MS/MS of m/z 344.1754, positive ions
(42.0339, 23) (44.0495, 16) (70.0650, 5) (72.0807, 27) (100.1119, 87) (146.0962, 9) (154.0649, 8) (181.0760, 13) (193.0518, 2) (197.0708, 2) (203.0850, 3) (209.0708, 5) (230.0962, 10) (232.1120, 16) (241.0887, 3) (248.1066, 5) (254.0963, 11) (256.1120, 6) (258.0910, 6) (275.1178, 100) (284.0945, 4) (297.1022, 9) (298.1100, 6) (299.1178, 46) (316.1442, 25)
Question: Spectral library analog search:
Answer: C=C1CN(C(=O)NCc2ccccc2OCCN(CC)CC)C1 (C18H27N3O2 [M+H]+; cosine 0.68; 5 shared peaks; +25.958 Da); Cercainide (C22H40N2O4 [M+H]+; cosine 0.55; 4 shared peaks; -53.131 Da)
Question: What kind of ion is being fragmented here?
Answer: [M+H]+
Question: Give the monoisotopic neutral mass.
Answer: 343.1685
Question: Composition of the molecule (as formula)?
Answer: C22H21N3O
Question: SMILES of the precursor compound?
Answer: NC(=O)c1cnc(-c2ccc(C3(N)CCC3)cc2)c(-c2ccccc2)c1
Question: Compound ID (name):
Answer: AZD-26
Question: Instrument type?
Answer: Orbitrap ID-X
Question: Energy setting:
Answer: 60% (normalized)
